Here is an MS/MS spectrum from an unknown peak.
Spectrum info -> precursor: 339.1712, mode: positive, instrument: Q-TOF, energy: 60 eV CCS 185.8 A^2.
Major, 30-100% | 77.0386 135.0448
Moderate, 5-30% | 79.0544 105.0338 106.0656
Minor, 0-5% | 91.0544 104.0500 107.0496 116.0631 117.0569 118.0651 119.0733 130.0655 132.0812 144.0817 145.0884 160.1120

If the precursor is [M+H]+, then M = 339.1712 - 1.0073 = 338.1639 Da.
10 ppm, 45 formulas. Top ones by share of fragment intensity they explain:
C13H22N8OS +0.6 ppm, 99%
C17H23FN2O4 -0.8 ppm, 99%
C20H22N2O3 +2.6 ppm, 99%
C13H19FN8O2 +7.2 ppm, 100%
Tie-break: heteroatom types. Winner C20H22N2O3 (+2.6 ppm, RDBE 11); runner-up C13H19FN8O2 needs more element kinds.
Can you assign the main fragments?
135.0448 C8H7O2+, loss of C12H16N2O; methylenedioxybenzyl or methoxybenzoyl
106.0656 C7H8N+, loss of C13H15NO3
105.0338 C7H5O+, loss of C13H18N2O2
79.0544 C6H7+, loss of C14H16N2O3
77.0386 C6H5+, loss of C14H18N2O3; phenyl
Fragmentation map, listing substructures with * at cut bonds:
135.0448 *Cc1ccc2c(c1)OCO2
79.0544 *c1ccccc1
77.0386 *c1ccccc1
Formula C20H22N2O3 - structure O=C(CN(CC1CC1)c1ccccc1)NCc1ccc2c(c1)OCO2.
